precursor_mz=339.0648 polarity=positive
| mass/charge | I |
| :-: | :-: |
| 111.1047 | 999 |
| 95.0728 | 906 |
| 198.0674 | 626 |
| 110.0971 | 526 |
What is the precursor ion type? [M+H]+
Top-ranked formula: C14H14N2O6S
Determine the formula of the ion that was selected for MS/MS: C14H15N2O6S+
What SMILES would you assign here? O=C(O)C1CN(S(=O)(=O)c2ccccc2-c2ccno2)CCO1
Instrument: Bruker timsTOF Pro 2
CE: 40 eV
CCS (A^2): 185.1
